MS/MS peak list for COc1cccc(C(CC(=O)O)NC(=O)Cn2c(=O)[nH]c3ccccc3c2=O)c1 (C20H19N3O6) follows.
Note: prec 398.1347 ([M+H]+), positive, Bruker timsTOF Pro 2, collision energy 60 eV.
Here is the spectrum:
77.039 3 C6H5+
90.034 5
94.042 7
109.065 32 C7H9O+
118.041 3
133.065 3 C9H9O+
136.076 3 C8H10NO+
137.060 3 C8H9O2+
146.024 100 C8H4NO2+
161.060 3 C10H9O2+
175.051 12 C9H7N2O2+
CCS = 193.1
